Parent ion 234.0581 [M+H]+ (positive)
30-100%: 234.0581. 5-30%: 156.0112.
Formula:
C12H11NO2S
Neutral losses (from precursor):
C6H6 (benzene) to 156.0112
Substructures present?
carboxylic acid; benzene ring; thiazole
2D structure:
Cc1nc(Cc2ccccc2)sc1C(=O)O
Which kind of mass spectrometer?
Orbitrap ID-X
Which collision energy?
NCE 20
